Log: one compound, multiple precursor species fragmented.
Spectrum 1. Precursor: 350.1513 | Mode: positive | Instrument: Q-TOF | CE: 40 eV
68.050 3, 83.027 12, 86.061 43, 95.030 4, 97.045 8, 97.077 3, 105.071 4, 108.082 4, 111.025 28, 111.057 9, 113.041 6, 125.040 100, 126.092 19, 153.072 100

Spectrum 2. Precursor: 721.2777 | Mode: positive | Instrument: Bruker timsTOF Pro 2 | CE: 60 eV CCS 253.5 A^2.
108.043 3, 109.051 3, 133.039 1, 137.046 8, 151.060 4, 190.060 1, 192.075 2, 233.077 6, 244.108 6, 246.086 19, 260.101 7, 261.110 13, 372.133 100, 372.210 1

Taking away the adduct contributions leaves 349.1440 from 350.1513 as [M+H]+; 349.1442 from 721.2777 as [2M+Na]+.
- Best-fit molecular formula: C17H20FN3O4
- Fragmentation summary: from the [M+H]+ precursor, 153.072 C9H10FO+, 126.092 C7H12NO+, 125.040 C7H6FO+, 111.025 C6H4FO+, 86.061 C4H8NO+
- Elucidated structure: CCC(Oc1ccccc1F)C(=O)N1CC(O)CC1c1nc(C)no1
